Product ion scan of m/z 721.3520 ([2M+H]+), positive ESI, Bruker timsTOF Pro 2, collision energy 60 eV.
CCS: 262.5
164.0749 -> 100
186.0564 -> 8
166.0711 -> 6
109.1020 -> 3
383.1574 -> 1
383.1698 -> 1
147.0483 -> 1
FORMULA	C16H28N2O5S
GROUPS	carboxylic acid, sulfone, urea
SMILES	CC(NC(=O)NCC1CCCCS1(=O)=O)C1CC(C(=O)O)C1(C)C
